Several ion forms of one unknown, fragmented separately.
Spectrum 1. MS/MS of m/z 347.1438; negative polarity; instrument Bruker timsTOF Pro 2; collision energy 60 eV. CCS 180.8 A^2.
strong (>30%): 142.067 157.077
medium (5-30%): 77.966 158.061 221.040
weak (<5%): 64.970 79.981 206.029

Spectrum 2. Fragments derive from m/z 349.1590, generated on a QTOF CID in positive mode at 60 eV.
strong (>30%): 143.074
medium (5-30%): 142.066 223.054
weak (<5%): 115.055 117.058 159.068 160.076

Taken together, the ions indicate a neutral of 348.1511 from 347.1438 as [M-H]-; 348.1517 from 349.1590 as [M+H]+.
Q: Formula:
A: C18H24N2O3S
Q: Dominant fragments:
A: from the [M+H]+ precursor, 143.074 C10H9N+; 142.066 C10H8N+
Q: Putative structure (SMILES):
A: Cc1ccc(S(=O)(=O)NCC2(C(O)C(C)C)CC2)c2cccnc12
Q: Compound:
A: N-{[1-(1-hydroxy-2-methylpropyl)cyclopropyl]methyl}-8-methylquinoline-5-sulfonamide
